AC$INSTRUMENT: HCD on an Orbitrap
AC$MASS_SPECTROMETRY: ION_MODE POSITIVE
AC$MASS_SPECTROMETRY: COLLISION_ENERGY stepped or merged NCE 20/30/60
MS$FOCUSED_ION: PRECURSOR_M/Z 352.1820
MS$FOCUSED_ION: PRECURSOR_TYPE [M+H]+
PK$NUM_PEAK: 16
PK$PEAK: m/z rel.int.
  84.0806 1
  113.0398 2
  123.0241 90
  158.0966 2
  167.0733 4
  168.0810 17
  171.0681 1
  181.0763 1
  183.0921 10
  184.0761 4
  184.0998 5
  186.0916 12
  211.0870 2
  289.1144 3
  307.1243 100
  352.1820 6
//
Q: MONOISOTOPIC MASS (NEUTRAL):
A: 351.1747
Q: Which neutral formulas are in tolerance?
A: C21H22FN3O (+0.1 ppm), C14H30N3O3PS (+0.5 ppm), C23H26ClN (-1.9 ppm), C9H25F3N7O2P (-3.5 ppm); 21 CHNOPSFCl formulas within 5 ppm
Q: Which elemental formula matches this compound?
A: C21H22FN3O
Q: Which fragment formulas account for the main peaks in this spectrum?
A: 307.1243 C19H16FN2O+, 184.0998 C12H12N2+, 183.0921 C12H11N2+, 168.0810 C12H10N+, 123.0241 C7H4FO+
Q: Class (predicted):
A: Carbazoles
Q: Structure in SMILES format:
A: CN(C)C1CCc2[nH]c3ccc(NC(=O)c4ccc(F)cc4)cc3c2C1
